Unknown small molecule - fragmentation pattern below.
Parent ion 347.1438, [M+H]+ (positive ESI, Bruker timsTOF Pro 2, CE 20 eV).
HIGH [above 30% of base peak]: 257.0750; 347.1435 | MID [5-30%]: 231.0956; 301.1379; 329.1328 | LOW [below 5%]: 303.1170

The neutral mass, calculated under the [M+H]+ assumption, is 347.1438 - 1.0073 = 346.1365 Da.
10 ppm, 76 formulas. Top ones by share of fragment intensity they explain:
C9H24FN6O3PS +3.8 ppm, 100%
C12H21F3N2O6 +3.9 ppm, 100%
C18H22N2O3S +4.1 ppm, 100%
C10H18N8O6 +4.6 ppm, 100%
Fragments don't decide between C18H22N2O3S and C10H18N8O6 here. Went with C18H22N2O3S (+4.1 ppm, RDBE 9).
Explained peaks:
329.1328 C18H21N2O2S+, loss of water (H2O)
301.1379 C17H21N2OS+, loss of CH2O2
257.0750 C14H13N2OS+, loss of C4H10O2
231.0956 C13H15N2S+, loss of C5H8O3
Proposed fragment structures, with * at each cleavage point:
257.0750 *C(=O)Nc1nc(-c2ccc3c(c2)CCC3)c(C)s1
231.0956 *Nc1nc(-c2ccc3c(c2)CCC3)c(C)s1
Best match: N-[4-(2,3-dihydro-1H-inden-5-yl)-5-methyl-1,3-thiazol-2-yl]-2,3-dihydroxy-2-methylbutanamide (C18H22N2O3S), SMILES Cc1sc(NC(=O)C(C)(O)C(C)O)nc1-c1ccc2c(c1)CCC2
